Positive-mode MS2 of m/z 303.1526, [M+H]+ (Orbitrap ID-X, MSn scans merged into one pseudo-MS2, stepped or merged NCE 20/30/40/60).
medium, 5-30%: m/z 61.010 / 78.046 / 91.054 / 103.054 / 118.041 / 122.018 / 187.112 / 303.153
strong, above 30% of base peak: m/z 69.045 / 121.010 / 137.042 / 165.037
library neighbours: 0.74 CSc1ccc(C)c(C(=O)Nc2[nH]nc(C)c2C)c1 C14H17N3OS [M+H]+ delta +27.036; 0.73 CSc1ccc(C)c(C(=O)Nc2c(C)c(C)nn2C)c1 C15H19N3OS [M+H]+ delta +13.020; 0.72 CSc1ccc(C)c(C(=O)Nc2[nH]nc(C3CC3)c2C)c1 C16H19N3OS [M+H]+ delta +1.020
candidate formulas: C11H21F3N2O4 (-0.1 ppm), C17H22N2OS (+0.1 ppm), C12H25F2O4P (-1.8 ppm), C13H25ClF2O3 (-2.3 ppm), C12H17F3N6 (-4.5 ppm); 14 CHNOPSFCl formulas within 5 ppm
formula: C17H22N2OS
name: Neticonazole
smiles: CCCCCOc1ccccc1C(=CSC)n1ccnc1
